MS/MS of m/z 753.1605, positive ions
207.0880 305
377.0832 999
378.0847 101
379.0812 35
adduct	[2M+H]+
neutral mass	376.0761
formula	C17H17ClN4O2S
fragments	377.0832 C17H18ClN4O2S+; 207.0880 C9H11N4O2+
smiles	Cc1[nH]c2ccnn2c(=O)c1CC(=O)NC1CCCc2sc(Cl)cc21
instrument	Bruker timsTOF Pro 2
collision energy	20 eV
ccs	250.3
